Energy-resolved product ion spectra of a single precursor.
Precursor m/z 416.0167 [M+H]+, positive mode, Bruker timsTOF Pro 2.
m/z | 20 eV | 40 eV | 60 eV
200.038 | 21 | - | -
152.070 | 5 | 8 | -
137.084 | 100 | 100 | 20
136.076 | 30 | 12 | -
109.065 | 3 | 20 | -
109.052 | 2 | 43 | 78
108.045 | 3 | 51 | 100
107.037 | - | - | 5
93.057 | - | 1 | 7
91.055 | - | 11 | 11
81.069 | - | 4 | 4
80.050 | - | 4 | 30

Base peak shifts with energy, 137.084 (C8H11NO+) first, then 108.045 (C6H6NO+) at the top of the ramp.
Q: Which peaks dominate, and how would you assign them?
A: 200.038 C8H10NO3S+, 137.084 C8H11NO+, 136.076 C8H10NO+, 109.065 C7H9O+, 109.052 C6H7NO+, 108.045 C6H6NO+, 91.055 C7H7+, 80.050 C5H6N+
Q: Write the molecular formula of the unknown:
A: C16H18BrNO5S
Q: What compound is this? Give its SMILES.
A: CCOc1ccccc1NS(=O)(=O)c1cc(OC)c(Br)cc1OC
